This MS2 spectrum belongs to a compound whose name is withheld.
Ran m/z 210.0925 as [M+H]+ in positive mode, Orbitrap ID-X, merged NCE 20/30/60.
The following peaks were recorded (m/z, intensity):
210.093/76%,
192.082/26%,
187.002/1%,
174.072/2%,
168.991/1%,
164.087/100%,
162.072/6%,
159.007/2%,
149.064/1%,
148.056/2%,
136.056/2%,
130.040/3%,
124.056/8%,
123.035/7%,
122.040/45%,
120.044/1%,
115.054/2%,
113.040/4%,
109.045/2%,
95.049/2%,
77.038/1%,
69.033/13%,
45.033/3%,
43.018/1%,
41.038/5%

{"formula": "C11H12FNO2", "smiles": "O=C(O)C1CCN(c2ccccc2F)C1", "name": "1-(2-fluorophenyl)pyrrolidine-3-carboxylic acid"}
